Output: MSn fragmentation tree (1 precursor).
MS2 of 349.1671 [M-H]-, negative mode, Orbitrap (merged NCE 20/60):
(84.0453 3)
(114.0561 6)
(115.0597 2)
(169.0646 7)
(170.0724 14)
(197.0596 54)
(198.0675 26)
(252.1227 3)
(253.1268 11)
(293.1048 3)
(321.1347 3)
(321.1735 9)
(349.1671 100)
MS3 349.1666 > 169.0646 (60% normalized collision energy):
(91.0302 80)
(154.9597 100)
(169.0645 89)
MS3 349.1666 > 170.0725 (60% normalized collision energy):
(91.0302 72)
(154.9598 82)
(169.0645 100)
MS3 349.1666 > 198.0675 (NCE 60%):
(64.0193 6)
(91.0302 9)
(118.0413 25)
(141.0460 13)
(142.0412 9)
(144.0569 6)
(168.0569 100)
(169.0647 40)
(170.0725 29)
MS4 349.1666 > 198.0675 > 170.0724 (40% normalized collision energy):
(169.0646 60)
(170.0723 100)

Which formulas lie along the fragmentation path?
C20H21N4O2- -(C10H14NO2)-> C10H7N3-
C20H21N4O2- -(C10H13NO2)-> C10H8N3-
C20H21N4O2- -(C9H13NO)-> C11H8N3O- -(CO)-> C10H8N3-
Question: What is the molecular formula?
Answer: C20H22N4O2
Question: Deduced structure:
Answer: C12CCC(CC(CC(=O)Nc3ccc4nc(-c5ccco5)[nH]c4c3)C1)N2
